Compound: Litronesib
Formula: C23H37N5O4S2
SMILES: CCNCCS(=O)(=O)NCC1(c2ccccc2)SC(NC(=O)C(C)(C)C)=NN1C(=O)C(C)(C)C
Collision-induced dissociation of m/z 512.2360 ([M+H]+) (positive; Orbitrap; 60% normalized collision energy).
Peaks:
- medium, 5-30%: 58.065; 106.065; 161.072; 173.108; 190.044; 220.101
- large, >30%: 57.070; 133.076
